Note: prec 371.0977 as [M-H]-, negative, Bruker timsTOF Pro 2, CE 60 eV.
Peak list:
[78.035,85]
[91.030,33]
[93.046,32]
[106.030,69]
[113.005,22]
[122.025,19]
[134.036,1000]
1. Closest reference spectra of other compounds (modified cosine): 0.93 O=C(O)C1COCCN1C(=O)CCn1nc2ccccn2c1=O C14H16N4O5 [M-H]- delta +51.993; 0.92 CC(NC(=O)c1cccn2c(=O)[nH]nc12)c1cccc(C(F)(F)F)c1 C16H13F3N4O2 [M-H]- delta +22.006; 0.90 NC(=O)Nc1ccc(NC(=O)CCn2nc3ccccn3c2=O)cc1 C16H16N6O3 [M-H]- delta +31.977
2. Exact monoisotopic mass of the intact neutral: 372.1045
3. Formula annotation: C15H15F3N4O4
4. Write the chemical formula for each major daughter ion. 134.036 C6H4N3O-; 106.030 C6H4NO-; 78.035 C5H4N-
5. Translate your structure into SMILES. O=C(O)C1CN(C(=O)CCn2nc3ccccn3c2=O)CC1C(F)(F)F
